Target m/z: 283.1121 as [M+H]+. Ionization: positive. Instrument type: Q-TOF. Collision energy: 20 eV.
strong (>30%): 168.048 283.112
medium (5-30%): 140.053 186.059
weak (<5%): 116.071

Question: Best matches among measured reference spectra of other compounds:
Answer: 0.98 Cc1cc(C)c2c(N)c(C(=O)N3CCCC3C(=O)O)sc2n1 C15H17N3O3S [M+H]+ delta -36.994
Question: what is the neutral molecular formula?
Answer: C13H18N2O3S
Question: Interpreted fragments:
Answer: 168.048 C8H10NOS+, 140.053 C7H10NS+
Question: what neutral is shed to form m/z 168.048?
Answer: C5H9NO2
Question: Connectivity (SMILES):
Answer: Cc1nc(CCCC(=O)N2CCCC2C(=O)O)cs1
Question: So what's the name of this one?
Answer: (2R)-1-[4-(2-methyl-1,3-thiazol-4-yl)butanoyl]pyrrolidine-2-carboxylic acid
